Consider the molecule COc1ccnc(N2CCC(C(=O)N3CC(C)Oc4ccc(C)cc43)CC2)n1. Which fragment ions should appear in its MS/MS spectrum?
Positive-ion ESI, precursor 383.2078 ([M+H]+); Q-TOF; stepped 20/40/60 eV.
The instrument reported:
strong (>30%): 138.0670 [C6H8N3O+] 192.1143 [C10H14N3O+] 220.1093 [C11H14N3O2+] 383.2087 [C21H27N4O3+]
medium (5-30%): 109.0403 [C5H5N2O+] 164.0843 176.0829 [C9H10N3O+] 190.0986 [C10H12N3O+]
CCS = 193.7
